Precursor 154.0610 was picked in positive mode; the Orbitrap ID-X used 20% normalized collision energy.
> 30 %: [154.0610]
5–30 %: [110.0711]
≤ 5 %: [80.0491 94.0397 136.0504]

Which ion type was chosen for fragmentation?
[M+H]+
Molecular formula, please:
C6H7N3O2
Assigned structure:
O=C(O)c1cnn2c1NCC2
